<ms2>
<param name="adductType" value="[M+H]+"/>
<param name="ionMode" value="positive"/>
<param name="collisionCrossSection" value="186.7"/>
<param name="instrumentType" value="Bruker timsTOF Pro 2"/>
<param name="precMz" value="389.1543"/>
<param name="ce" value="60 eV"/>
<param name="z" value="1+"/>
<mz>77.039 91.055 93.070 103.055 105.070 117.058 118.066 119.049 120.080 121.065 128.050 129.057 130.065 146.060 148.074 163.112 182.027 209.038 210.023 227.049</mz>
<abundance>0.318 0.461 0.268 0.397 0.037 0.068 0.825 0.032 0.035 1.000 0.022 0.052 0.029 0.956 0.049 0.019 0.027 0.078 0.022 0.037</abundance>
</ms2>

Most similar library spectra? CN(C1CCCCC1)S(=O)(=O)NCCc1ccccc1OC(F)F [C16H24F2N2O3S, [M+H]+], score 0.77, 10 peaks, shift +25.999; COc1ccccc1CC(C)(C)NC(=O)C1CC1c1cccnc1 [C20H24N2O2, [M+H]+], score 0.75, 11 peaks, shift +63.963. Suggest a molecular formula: C20H24N2O4S. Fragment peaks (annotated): 146.060 C9H8NO+; 121.065 C8H9O+; 118.066 C8H8N+. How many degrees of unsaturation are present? 10. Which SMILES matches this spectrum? CC(C)Oc1ccc(C(C)NS(=O)(=O)c2ccc3c(c2)C(=O)NCC3)cc1.
